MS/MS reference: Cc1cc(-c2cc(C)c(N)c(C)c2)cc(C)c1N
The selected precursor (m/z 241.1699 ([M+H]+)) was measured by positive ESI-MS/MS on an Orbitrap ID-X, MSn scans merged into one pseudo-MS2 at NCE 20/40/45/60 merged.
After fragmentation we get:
    152.0619 = 122
    165.0698 = 221
    176.0621 = 107
    177.0699 = 82
    192.0807 = 73
    193.0885 = 288 = C14H11N+
    194.0964 = 1000 = C14H12N+
    195.0916 = 140
    196.0990 = 94
    208.1121 = 281 = C15H14N+
    209.1198 = 994 = C15H15N+
    211.1227 = 79 = C14H15N2+
    224.1435 = 676 = C16H18N+
    225.1386 = 106 = C15H17N2+
    226.1464 = 677 = C15H18N2+
    241.1687 = 992 = C16H21N2+
